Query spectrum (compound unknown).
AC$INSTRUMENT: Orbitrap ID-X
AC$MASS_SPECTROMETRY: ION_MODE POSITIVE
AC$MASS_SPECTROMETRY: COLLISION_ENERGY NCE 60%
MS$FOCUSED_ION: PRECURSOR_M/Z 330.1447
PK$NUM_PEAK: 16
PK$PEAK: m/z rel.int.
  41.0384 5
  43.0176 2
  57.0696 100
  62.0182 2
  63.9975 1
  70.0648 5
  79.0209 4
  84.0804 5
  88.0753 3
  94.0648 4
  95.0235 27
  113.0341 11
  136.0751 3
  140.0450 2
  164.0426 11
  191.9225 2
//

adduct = [M+H]+
formula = C17H19N3O4
smiles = CC(=O)c1ccc(NC(=O)c2ccn(C(=O)OCC(C)C)n2)cc1
